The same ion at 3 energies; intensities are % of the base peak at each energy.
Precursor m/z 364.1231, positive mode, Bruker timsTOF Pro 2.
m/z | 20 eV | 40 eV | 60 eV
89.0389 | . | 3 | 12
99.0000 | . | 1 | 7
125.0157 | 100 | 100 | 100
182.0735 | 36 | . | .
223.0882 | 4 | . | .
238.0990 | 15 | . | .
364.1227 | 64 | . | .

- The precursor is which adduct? [M+H]+
- Note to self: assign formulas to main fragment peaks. 182.0735 C10H13ClN+; 125.0157 C7H6Cl+; 89.0389 C7H5+
- What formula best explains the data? C18H19ClFN3O2
- Enter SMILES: CCN(CC(=O)Nc1ccc(F)c(C(N)=O)c1)Cc1ccc(Cl)cc1
